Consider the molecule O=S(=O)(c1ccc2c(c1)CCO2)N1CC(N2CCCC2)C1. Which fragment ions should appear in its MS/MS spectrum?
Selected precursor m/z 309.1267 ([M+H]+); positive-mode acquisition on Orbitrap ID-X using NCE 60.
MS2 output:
strong (>30%): 84.0804 [C5H10N+] 110.0961 [C7H12N+] 135.0438 147.0551 183.0111 [C8H7O3S+]
medium (5-30%): 56.0492 [C3H6N+] 91.0539 [C7H7+] 97.0882 [C6H11N+] 98.0961 [C6H12N+] 119.0489 [C8H7O+] 137.0595
weak (<5%): 55.0540 [C4H7+] 69.0570 [C4H7N+] 70.0647 [C4H8N+] 96.0805 [C6H10N+]
